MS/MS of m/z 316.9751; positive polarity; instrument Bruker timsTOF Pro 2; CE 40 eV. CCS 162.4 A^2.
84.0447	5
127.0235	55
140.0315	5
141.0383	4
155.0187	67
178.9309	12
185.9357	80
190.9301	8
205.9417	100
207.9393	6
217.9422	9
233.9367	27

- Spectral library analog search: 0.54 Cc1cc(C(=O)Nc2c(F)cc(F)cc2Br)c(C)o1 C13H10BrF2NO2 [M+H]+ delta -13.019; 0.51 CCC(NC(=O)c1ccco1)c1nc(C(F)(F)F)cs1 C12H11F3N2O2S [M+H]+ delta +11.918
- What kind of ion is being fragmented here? [M+H]+
- Which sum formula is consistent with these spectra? C11H7BrF2N2O2
- Determine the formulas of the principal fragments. 233.9367 C7H3BrF2NO+, 217.9422 C7H3BrF2N+, 205.9417 C6H3BrF2N+, 155.0187 C7H3F2NO+, 127.0235 C6H3F2N+
- Annotation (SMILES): Cc1cc(C(=O)Nc2cc(F)cc(F)c2Br)on1
